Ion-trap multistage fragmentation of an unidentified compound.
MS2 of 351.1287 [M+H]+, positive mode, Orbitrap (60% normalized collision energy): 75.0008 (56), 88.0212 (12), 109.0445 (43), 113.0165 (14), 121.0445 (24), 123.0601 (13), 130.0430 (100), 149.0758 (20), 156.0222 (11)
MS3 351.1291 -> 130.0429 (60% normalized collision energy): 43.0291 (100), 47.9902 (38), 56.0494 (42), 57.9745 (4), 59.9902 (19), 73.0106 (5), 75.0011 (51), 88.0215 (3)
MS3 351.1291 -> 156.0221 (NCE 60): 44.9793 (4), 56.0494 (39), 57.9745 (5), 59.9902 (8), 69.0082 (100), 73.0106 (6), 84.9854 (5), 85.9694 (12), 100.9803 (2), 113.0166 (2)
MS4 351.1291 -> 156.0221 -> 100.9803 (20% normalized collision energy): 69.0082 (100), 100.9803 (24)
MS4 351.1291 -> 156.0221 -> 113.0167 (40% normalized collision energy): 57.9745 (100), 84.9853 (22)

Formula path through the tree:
C16H20FN4O2S+ -(C12H12FNO2)-> C4H8N3S+
C16H20FN4O2S+ -(C11H14FNO)-> C5H6N3OS+ -(C3H5N)-> C2HN2OS+
C16H20FN4O2S+ -(C11H14FNO)-> C5H6N3OS+ -(CHNO)-> C4H5N2S+
{"formula": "C16H19FN4O2S", "smiles": "CCc1nnc(NC(=O)NC2(c3ccc(F)cc3)CCOCC2)s1"}
